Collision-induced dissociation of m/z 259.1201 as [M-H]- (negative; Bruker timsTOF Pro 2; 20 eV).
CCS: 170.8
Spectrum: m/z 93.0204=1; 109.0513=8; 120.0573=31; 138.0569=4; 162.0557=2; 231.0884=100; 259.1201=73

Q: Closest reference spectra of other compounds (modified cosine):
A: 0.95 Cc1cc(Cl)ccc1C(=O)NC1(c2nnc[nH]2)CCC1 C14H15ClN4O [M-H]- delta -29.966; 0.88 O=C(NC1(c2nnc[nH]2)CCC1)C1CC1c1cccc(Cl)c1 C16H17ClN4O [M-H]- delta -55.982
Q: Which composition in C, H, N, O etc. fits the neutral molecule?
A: C13H16N4O2
Q: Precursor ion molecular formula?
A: C13H15N4O2-
Q: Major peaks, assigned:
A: 231.0884 C11H11N4O2-, 138.0569 C7H8NO2-, 120.0573 C6H6N3-, 109.0513 C4H5N4-
Q: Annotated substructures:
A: amide; furan
Q: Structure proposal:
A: CCc1occc1C(=O)NC1(c2nnc[nH]2)CCC1
Q: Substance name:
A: 2-ethyl-N-[1-(4H-1,2,4-triazol-3-yl)cyclobutyl]furan-3-carboxamide
